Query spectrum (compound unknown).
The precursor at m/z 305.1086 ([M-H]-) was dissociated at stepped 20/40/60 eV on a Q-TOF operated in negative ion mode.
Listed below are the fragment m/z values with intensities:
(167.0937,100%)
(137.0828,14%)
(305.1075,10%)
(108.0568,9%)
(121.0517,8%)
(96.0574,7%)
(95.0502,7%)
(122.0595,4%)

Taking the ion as [M-H]-, the neutral mass is 305.1086 + 1.0073 = 306.1159 Da.
Of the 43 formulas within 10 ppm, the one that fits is C14H18N4O2S (+2.7 ppm, RDBE 8).
The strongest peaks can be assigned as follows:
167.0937 C7H11N4O-, loss of C7H6OS
137.0828 C6H9N4-, loss of C8H8O2S
121.0517 C5H5N4-, loss of C9H12O2S
108.0568 C5H6N3-, loss of C9H11NO2S
96.0574 C4H6N3-, loss of C10H11NO2S
Which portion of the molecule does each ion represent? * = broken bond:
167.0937 *N1CCOC(c2nc(C)n[nH]2)C1
108.0568 *CC(*)c1nc(C)n[nH]1
96.0574 *C(*)c1nc(C)n[nH]1
The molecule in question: 1-[2-(3-methyl-1H-1,2,4-triazol-5-yl)morpholin-4-yl]-3-(thiophen-2-yl)propan-1-one (C14H18N4O2S), SMILES Cc1n[nH]c(C2CN(C(=O)CCc3cccs3)CCO2)n1.
